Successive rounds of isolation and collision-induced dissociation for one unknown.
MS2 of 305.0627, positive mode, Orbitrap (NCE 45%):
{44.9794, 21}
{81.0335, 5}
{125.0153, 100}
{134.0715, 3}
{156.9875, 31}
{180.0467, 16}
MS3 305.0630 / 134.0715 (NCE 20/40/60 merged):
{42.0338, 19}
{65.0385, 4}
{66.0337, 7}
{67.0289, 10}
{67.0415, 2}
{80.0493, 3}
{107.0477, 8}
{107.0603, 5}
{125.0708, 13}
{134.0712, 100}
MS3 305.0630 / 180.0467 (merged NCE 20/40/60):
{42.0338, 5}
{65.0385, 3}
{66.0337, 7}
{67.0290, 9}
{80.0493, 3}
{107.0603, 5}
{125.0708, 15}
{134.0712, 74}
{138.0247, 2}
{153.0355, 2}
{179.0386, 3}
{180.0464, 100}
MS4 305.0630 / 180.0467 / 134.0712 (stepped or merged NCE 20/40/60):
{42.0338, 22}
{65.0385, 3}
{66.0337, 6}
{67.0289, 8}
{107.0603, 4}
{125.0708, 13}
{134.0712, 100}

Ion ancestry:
C14H14ClN4S+, minus C7H6Cl gives C7H8N4S+, minus NS gives C7H8N3+
ADDUCT: [M+H]+
FORMULA: C14H13ClN4S
SMILES: Cc1cc(C)n2c(SCc3ccccc3Cl)nnc2n1
